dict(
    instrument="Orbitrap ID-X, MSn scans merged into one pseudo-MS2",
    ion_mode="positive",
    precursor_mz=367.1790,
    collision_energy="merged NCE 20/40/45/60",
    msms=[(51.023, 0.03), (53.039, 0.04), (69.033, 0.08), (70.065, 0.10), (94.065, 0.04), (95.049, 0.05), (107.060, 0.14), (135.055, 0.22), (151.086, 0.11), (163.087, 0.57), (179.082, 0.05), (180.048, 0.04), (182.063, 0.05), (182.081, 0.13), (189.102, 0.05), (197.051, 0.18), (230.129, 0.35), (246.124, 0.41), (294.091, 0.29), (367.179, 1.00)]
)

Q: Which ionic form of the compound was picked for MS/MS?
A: [M+H]+
Q: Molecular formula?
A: C17H26N4O3S
Q: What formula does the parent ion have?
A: C17H27N4O3S+
Q: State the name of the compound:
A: 4-(3-CYCLOPROPYL-1,2,4-OXADIAZOL-5-YL)-1-ETHYL-2,5-DIMETHYL-N-(2-METHYLPROPYL)-1H-PYRROLE-3-SULFONAMIDE
Q: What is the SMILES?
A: CCn1c(C)c(-c2nc(C3CC3)no2)c(S(=O)(=O)NCC(C)C)c1C
